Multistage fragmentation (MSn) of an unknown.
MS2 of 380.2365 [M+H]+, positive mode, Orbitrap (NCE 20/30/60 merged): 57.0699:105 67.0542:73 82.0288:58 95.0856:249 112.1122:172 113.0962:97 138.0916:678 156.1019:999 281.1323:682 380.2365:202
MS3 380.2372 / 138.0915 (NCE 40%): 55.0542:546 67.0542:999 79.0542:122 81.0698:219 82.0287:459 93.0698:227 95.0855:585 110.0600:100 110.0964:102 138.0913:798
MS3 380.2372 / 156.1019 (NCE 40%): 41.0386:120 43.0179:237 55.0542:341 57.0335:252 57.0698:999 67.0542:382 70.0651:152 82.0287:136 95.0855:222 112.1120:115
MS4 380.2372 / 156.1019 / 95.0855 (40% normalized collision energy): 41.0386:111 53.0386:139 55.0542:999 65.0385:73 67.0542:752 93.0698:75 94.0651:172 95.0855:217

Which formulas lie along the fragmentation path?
C20H34N3O2S+, minus C12H22N2OS gives C8H12NO+
C20H34N3O2S+, minus C12H20N2S gives C8H14NO2+, minus CH3NO2 gives C7H11+
Composition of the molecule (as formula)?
C20H33N3O2S
Structure, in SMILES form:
CC1CCN(C(CNC(=O)N2CCC(O)C(C)(C)C2)c2cccs2)CC1
